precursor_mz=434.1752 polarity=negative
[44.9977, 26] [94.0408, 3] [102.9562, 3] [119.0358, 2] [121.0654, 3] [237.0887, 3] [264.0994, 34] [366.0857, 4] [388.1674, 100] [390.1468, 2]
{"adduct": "[M+HCOO]-", "candidate_formulas": "C18H29FNO5P (+0.7 ppm), C21H20FN7 (+1.5 ppm), C14H28N7O2PS (+1.8 ppm); 44 CHNOPSFCl formulas within 5 ppm", "formula": "C21H20FN7", "neutral_losses": "CH2O2 (formic acid from the adduct) to 388.1674", "groups": "benzene ring, pyridine, pyrazole, aryl fluoride", "name": "ilginatinib", "smiles": "n1ccncc1Nc1cc(-c2cnn(C)c2)cc(NC(C)c2ccc(F)cc2)n1", "instrument": "Orbitrap ID-X", "collision_energy": "stepped or merged NCE 15/20/60"}
